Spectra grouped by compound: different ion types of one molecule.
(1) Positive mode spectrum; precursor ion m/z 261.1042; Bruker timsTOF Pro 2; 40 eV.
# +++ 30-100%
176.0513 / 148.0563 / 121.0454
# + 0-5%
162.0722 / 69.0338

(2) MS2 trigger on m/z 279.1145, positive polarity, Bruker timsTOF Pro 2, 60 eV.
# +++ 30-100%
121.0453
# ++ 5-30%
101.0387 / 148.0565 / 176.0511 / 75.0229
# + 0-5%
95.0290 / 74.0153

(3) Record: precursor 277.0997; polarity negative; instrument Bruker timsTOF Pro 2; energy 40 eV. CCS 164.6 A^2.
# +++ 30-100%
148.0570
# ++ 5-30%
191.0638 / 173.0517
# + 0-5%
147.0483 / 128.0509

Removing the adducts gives 278.1075 from 261.1042 as [M+H-H2O]+; 278.1072 from 279.1145 as [M+H]+; 278.1070 from 277.0997 as [M-H]-.
Formula	C14H15FN2O3
Fragments	from the [M+H]+ precursor, 176.0511 C10H7FNO+; 148.0565 C9H7FN+
Name	3-[(6-fluoro-4-methyl-1H-indol-2-yl)formamido]-2-methylpropanoic acid
Smiles	Cc1cc(F)cc2[nH]c(C(=O)NCC(C)C(=O)O)cc12
